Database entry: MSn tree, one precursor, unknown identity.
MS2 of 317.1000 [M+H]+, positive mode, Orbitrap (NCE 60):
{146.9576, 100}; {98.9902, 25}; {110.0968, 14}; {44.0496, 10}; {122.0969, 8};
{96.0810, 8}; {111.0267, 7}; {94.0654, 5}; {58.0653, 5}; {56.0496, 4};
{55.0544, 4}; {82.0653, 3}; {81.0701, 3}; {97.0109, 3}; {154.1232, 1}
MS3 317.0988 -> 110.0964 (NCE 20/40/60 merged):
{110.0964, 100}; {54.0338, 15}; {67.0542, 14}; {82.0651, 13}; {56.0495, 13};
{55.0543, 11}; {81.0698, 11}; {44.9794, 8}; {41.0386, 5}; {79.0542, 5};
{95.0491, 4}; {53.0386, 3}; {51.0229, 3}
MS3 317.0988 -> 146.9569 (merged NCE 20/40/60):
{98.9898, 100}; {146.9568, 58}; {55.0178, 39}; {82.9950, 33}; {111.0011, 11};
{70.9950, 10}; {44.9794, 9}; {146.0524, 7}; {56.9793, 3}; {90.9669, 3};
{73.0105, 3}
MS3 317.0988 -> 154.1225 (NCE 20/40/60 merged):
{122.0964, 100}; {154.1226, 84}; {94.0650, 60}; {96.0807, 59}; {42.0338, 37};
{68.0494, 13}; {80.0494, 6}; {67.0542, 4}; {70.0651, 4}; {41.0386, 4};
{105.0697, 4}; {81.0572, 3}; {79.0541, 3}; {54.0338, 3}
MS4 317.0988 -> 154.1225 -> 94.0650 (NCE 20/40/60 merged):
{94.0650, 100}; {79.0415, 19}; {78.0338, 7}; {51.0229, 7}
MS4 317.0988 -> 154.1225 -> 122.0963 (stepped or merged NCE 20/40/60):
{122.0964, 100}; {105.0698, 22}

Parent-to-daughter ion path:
C13H21N2O3S2+ -(C6H9NO3S2)-> C7H12N+
C13H21N2O3S2+ -(C9H18N2O)-> C4H3O2S2+
C13H21N2O3S2+ -(C4H5NO2S2)-> C9H16NO+ -(C3H8O)-> C6H8N+
C13H21N2O3S2+ -(C4H5NO2S2)-> C9H16NO+ -(CH4O)-> C8H12N+
{"formula": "C13H20N2O3S2", "smiles": "COC1CCN(C2CN(S(=O)(=O)c3cccs3)C2)CC1"}
